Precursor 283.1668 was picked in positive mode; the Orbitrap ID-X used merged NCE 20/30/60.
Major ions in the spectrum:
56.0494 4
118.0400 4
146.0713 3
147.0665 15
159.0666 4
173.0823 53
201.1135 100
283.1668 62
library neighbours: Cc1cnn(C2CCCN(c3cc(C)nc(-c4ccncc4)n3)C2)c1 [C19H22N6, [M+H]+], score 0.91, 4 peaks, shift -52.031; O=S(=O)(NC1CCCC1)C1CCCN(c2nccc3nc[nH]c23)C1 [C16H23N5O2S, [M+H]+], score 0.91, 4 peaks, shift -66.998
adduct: [M+H]+
neutral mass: 282.1593
formula: C15H18N6
fragments: 201.1135 C11H13N4+, 173.0823 C9H9N4+, 159.0666 C8H7N4+, 147.0665 C7H7N4+, 118.0400 C6H4N3+
groups: piperidine, pyrazole, pyrimidine
smiles: Cc1cnn(C2CCCN(c3ncnc4[nH]ccc34)C2)c1
